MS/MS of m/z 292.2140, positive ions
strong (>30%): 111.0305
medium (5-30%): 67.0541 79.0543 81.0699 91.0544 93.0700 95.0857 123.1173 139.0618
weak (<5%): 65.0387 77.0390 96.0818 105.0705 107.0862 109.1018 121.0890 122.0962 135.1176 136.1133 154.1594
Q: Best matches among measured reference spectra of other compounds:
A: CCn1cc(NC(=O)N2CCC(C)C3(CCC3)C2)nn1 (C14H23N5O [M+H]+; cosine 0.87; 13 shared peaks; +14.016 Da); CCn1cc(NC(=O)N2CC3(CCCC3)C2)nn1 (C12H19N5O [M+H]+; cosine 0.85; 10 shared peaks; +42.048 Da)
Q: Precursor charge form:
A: [M+H]+
Q: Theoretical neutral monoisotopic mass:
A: 291.2059
Q: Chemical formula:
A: C15H25N5O
Q: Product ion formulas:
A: 111.0305 C3H3N4O+, 95.0857 C7H11+, 81.0699 C6H9+
Q: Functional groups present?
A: urea; piperidine
Q: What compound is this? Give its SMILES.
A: c1(NC(=O)N2CC3CCC(C)(C2)C3(C)C)cn(CC)nn1
Q: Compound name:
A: (1R,5S)-N-(1-ethyl-1H-1,2,3-triazol-4-yl)-1,8,8-trimethyl-3-azabicyclo[3.2.1]octane-3-carboxamide
Q: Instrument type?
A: Bruker timsTOF Pro 2
Q: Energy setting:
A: 60 eV
Q: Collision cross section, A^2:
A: 175.7
